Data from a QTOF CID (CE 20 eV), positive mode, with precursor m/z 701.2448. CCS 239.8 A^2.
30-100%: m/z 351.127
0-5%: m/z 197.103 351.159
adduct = [2M+H]+
formula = C16H16F2N4O3
